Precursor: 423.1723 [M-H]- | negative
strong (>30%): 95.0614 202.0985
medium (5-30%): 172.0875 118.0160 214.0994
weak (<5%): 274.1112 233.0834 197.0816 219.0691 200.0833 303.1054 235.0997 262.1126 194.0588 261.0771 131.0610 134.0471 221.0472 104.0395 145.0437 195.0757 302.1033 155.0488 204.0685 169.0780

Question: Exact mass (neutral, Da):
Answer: 424.1778
Question: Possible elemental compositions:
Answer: C21H29ClF4O2 (+0.8 ppm), C22H25ClN6O (+4.1 ppm), C21H35Cl2FOS (+6.1 ppm), C19H23F3N6O2 (-9.2 ppm); 159 CHNOPSFCl formulas within 10 ppm
Question: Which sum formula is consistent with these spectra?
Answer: C22H25ClN6O
Question: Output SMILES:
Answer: Cc1cc(C)n(-c2ccc(CNc3ncc(C(=O)N4CCCCC4)cc3Cl)cn2)n1
Question: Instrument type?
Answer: Bruker timsTOF Pro 2
Question: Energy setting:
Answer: 60 eV
Question: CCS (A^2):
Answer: 220.0
